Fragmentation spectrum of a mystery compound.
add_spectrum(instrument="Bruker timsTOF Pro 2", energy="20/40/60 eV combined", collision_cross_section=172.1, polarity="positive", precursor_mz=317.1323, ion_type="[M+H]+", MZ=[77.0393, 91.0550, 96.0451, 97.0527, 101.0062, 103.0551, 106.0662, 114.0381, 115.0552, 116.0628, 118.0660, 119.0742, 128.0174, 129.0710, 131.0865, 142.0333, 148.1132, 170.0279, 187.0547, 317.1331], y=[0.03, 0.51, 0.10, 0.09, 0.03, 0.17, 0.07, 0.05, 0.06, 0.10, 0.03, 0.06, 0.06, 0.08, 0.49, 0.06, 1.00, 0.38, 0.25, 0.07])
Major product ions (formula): 148.1132 C10H14N+, 131.0865 C10H11+, 91.0550 C7H7+
Lost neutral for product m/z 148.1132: C7H7NO2S
Predicted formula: C17H20N2O2S
Sum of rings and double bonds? 9
Canonical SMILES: Cc1cc(CSCC(=O)NCC2(c3ccccc3)CC2)on1
Compound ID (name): 2-{[(3-methyl-1,2-oxazol-5-yl)methyl]sulfanyl}-N-[(1-phenylcyclopropyl)methyl]acetamide
